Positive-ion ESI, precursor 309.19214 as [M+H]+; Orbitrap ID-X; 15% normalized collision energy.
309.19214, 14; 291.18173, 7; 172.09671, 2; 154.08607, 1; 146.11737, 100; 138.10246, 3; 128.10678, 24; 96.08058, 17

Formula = C15H24N4O3
Groups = alcohol; methoxy; urea; piperidine; pyrazole
Smiles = C1(O)(COC)CCN(C(=O)NC2CCc3[nH]ncc3C2)CC1
